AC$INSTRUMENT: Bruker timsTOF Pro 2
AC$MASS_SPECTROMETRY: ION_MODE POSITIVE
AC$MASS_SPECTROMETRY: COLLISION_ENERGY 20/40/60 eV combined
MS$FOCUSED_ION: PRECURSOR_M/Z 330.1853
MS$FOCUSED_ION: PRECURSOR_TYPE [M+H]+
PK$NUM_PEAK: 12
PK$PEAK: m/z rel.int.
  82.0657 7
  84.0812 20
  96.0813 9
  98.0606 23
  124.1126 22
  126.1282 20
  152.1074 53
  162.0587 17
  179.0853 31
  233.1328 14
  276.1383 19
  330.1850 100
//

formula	C15H27N3O3S
smiles	CS(=O)(=O)N1CCC(CNC(=O)N(CC2CC2)CC2CC2)C1
